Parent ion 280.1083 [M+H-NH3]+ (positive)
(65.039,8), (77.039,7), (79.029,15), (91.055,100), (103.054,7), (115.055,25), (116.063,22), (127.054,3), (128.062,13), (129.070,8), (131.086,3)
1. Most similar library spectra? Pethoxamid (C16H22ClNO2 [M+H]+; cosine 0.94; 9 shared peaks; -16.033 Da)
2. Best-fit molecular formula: C16H16N4O2
3. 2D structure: NC(=O)c1nccnc1C(=O)N1CCC(c2ccccc2)C1
4. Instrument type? Bruker timsTOF Pro 2
5. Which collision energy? 60 eV
6. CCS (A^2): 162.5
